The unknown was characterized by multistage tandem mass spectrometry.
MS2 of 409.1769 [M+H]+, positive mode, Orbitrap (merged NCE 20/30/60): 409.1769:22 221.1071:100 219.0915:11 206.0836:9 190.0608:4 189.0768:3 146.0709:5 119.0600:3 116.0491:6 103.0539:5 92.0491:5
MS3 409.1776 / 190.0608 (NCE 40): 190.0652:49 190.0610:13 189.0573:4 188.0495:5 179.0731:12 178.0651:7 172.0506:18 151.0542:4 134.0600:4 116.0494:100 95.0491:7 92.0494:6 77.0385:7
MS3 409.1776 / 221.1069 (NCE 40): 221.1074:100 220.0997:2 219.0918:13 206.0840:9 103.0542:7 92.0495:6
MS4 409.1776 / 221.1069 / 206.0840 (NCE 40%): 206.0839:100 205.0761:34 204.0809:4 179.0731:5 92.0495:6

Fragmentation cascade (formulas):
C24H21N6O+, minus C9H8N4O gives C15H13N2+, minus CH3 gives C14H10N2+
Formula	C24H20N6O
Smiles	O=C(NC(Cc1ccccc1)c1nc2ccccc2[nH]1)c1cc(-c2ccccn2)n[nH]1
